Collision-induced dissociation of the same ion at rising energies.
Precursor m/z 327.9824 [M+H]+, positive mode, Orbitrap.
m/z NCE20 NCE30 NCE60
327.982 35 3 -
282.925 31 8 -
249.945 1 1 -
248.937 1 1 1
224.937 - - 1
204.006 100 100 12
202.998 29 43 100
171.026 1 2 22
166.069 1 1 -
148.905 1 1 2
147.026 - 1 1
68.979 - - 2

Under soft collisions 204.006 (C11H8S2+) leads; under hard collisions 202.998 (C11H7S2+) leads.
- Formula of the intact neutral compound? C13H14BrNS2
- What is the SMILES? c1cccc(Sc2ccc(Br)s2)c1CN(C)C
